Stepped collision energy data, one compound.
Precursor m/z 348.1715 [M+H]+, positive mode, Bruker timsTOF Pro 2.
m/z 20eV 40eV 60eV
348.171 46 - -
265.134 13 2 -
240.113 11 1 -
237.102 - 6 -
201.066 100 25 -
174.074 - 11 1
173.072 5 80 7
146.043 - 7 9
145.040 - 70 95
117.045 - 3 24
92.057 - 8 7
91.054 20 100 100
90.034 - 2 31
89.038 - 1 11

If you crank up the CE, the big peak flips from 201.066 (C11H9N2O2+) to 91.054 (C7H7+).
Q: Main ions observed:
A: 240.113 C14H14N3O+, 201.066 C11H9N2O2+, 173.072 C10H9N2O+, 145.040 C8H5N2O+, 117.045 C7H5N2+, 91.054 C7H7+, 89.038 C7H5+
Q: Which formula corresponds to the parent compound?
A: C21H21N3O2
Q: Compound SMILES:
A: CCn1nc(C(=O)N(Cc2ccccc2)C2CC2)c(=O)c2ccccc21
